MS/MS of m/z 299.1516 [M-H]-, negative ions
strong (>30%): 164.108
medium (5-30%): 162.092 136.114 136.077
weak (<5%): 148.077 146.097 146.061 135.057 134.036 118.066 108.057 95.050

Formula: C16H20N4O2. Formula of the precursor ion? C16H19N4O2-. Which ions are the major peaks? 164.108 C10H14NO-, 162.092 C10H12NO-, 148.077 C9H10NO-, 146.097 C10H12N-, 136.114 C9H14N-, 136.077 C8H10NO-, 134.036 C6H4N3O-. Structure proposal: Cc1nnccc1NC(=O)N1CCC(C)CC1c1ccco1. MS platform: Bruker timsTOF Pro 2. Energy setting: 40 eV. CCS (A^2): 176.1.
